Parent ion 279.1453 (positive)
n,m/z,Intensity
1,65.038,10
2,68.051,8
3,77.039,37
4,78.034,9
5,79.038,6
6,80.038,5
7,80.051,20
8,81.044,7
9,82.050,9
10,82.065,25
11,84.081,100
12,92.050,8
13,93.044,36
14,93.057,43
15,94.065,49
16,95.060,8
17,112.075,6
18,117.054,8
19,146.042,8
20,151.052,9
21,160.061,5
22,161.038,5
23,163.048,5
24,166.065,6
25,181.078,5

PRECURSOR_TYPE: [M+H]+. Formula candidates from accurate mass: C13H18N4O3 (+0.5 ppm), C10H19FN4O4 (-3.6 ppm), C8H18F4N4O2 (+5.2 ppm); 13 CHNOPSFCl formulas within 10 ppm. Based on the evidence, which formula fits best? C13H18N4O3. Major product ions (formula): 94.065 C6H8N+, 93.057 C6H7N+, 84.081 C5H10N+. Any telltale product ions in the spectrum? 84.081 = tetrahydropyridinium (piperidine type). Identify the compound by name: 2-methoxy-5-(piperidine-4-amido)pyridine-3-carboxamide. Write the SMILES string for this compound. COc1ncc(NC(=O)C2CCNCC2)cc1C(N)=O. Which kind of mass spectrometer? Bruker timsTOF Pro 2. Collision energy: 60 eV. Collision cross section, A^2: 172.4.
